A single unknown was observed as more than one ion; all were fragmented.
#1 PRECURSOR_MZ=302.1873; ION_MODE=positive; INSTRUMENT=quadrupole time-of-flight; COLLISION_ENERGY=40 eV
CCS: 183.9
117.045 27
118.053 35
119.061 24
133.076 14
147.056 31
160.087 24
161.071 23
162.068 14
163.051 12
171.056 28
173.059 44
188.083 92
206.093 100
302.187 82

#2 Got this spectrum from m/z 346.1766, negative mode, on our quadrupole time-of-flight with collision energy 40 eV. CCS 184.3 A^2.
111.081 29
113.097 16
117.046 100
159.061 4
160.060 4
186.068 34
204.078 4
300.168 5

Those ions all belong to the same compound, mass 301.1800 from 302.1873 as [M+H]+; 301.1784 from 346.1766 as [M+HCOO]-.
Question: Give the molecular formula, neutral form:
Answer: C17H23N3O2
Question: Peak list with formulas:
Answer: from the [M+H]+ precursor, 206.093 C10H12N3O2+, 188.083 C10H10N3O+, 171.056 C10H7N2O+, 147.056 C8H7N2O+, 118.053 C7H6N2+
Question: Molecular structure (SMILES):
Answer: O=C(NCCOC1CCCCCC1)c1ccc2nccn2c1
